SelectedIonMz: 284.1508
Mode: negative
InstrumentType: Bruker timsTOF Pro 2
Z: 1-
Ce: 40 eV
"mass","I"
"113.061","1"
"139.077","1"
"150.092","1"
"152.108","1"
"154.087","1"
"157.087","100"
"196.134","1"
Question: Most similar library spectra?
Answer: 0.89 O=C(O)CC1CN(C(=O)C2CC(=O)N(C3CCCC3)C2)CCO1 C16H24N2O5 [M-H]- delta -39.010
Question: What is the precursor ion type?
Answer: [M-H]-
Question: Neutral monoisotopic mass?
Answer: 285.1576
Question: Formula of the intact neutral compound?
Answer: C14H23NO5
Question: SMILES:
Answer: CC1OC(C)C(C(=O)N2CCOC(CC(=O)O)C2)C1C
